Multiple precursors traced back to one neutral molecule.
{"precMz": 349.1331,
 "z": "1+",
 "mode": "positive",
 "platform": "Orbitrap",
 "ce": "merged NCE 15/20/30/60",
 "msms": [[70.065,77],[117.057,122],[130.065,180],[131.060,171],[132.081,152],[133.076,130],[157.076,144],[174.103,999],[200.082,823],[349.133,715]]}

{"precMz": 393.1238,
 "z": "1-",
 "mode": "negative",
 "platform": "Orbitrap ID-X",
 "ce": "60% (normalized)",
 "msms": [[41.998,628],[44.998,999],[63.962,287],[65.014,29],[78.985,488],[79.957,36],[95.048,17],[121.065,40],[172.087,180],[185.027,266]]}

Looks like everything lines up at 348.1258 from 349.1331 as [M+H]+, 348.1256 from 393.1238 as [M+HCOO]- neutral.
FORMULA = C16H20N4O3S
FRAGMENTS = from the [M+HCOO]- precursor, 172.087 C10H10N3-; 79.957 O3S-; 78.985 CH3O2S-; 63.962 O2S-; 41.998 CNO-
SMILES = Cc1cc(NC(=O)NC2(C)CCS(=O)(=O)C2)nn1-c1ccccc1
